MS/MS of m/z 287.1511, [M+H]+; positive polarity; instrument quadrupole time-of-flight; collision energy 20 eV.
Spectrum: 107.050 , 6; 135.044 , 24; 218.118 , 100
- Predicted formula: C15H18N4O2
- Formula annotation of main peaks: 218.118 C13H16NO2+, 135.044 C8H7O2+, 107.050 C7H7O+
- What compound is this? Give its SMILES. c1ncnn1CC1CCCN1C(=O)c1ccoc1C1CC1
